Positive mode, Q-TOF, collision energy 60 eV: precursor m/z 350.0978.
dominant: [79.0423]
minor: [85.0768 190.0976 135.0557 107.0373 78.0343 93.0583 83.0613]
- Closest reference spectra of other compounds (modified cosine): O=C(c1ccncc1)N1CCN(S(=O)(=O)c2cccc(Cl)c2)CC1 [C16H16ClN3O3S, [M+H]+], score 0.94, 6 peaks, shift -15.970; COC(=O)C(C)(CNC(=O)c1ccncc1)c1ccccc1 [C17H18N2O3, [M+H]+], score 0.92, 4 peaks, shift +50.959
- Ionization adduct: [M+H]+
- Formulas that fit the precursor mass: C16H16FN3O3S (+2.5 ppm), C11H17ClFN7OS (+5.0 ppm), C14H20ClNO7 (-6.6 ppm), C10H21FNO9P (-9.4 ppm); 99 CHNOPSFCl formulas within 10 ppm
- Predicted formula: C16H16FN3O3S
- Inferred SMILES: O=C(c1ccncc1)N1CCN(S(=O)(=O)c2ccccc2F)CC1
